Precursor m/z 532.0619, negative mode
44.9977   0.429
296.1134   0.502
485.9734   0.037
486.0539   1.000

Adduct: [M+HCOO]-
Formula: C22H19Cl2N5O2S
Smiles: COc1ccc(C(=O)NCCc2nnc3ccc(SCc4ccc(Cl)cc4Cl)nn23)cc1
Instrument: Orbitrap ID-X
Collision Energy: NCE 15%
